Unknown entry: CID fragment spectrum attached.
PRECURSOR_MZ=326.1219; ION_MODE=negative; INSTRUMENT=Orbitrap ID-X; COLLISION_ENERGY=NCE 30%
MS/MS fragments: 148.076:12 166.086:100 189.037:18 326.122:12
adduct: [M-H]-
formula: C19H21NO2S
smiles: O=C(NCC(O)c1ccc(-c2cccs2)cc1)C1CC=CCC1
